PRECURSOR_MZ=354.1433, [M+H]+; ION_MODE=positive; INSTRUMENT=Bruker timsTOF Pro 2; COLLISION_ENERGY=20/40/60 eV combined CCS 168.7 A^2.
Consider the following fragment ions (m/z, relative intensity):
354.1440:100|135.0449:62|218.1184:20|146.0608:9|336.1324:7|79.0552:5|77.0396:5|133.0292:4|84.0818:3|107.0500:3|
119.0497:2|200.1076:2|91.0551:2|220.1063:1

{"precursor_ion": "C17H19F3N3O2+", "fragments": "336.1324 C17H17F3N3O+; 218.1184 C13H16NO2+; 135.0449 C8H7O2+; 133.0292 C8H5O2+", "formula": "C17H18F3N3O2", "groups": "carboxylic acid; tertiary amine; benzene ring; piperidine; pyrazole; trifluoromethyl", "smiles": "O=C(O)c1ccccc1CN1CCC(n2ccc(C(F)(F)F)n2)CC1"}
